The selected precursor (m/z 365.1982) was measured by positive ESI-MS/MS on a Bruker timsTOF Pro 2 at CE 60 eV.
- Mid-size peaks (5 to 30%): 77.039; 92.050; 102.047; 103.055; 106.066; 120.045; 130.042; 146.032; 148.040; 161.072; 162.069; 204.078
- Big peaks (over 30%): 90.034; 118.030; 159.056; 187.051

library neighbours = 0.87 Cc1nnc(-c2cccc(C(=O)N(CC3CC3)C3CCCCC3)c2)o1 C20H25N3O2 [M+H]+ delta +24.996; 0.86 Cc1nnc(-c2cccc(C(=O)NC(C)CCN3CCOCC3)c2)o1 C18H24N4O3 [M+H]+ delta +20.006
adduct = [M+H]+
neutral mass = 364.1899
candidate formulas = C12H26FN8O2P (+2.4 ppm), C21H24N4O2 (+2.7 ppm), C21H32OS2 (+4.0 ppm), C18H34ClO3P (-6.8 ppm), C16H22F2N8 (-7.2 ppm); 47 CHNOPSFCl formulas within 10 ppm
formula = C21H24N4O2
groups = amide, aniline nitrogen, benzene ring
smiles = Cc1nnc(-c2cccc(C(=O)NCC(Nc3ccccc3)C(C)C)c2)o1
